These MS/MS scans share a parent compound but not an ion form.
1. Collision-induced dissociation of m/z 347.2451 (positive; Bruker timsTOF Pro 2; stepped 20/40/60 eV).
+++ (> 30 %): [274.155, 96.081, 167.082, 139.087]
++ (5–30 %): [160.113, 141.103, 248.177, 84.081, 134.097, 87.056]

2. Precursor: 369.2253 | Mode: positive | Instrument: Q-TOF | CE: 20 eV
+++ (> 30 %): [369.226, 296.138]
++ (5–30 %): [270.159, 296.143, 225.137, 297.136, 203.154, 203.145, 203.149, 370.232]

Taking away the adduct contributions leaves 346.2378 from 347.2451 as [M+H]+; 346.2361 from 369.2253 as [M+Na]+.
FORMULA: C19H30N4O2
FRAGMENTS: from the [M+H]+ precursor, 274.155 C15H20N3O2+, 167.082 C8H11N2O2+, 160.113 C11H14N+, 139.087 C7H11N2O+, 96.081 C6H10N+
NAME: 3-tert-butyl-1-(2-{4-[(4-methylphenyl)amino]piperidin-1-yl}acetyl)urea
SMILES: Cc1ccc(NC2CCN(CC(=O)NC(=O)NC(C)(C)C)CC2)cc1
